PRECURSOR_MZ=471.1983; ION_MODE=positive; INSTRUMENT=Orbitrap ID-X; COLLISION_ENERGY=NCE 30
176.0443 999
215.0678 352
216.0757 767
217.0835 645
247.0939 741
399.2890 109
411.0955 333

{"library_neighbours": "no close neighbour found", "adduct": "[M+Na]+", "formula": "C24H32O8", "rdbe": "9", "class": "Organooxygen compounds", "smiles": "C=CCC1=CC2(OC)C(=O)C(OC)(OC)C1C1C(OC)(OC)C(=O)C(OC)=CC12CC=C", "name": "Asatone", "reported_from": "Asarum hexalobum, Asarum tamaense and others"}
